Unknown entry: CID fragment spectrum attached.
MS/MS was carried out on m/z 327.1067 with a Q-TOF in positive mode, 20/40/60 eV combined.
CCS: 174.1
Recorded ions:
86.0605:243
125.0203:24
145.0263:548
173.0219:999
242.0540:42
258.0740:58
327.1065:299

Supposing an [M+H]+ ion, M works out to 327.1067 - 1.0073 = 326.0994 Da.
Elemental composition C14H13F3N4O2 (+1.1 ppm, RDBE 9), picked from 70 formulas within 10 ppm.
Reading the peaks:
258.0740 C12H11F3NO2+, loss of C2H3N3
173.0219 C8H4F3O+, loss of C6H10N4O
145.0263 C7H4F3+, loss of C7H10N4O2
86.0605 C4H8NO+, loss of C10H6F3N3O
Portions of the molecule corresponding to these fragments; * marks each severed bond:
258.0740 *C1COCCN1C(=O)c1ccc(C(F)F)c(F)c1
173.0219 *C(=O)c1ccc(C(F)F)c(F)c1
145.0263 *c1ccc(C(F)F)c(F)c1
86.0605 *C1COCCN1*
The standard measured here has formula C14H13F3N4O2 and structure O=C(c1ccc(C(F)F)c(F)c1)N1CCOCC1c1nc[nH]n1.
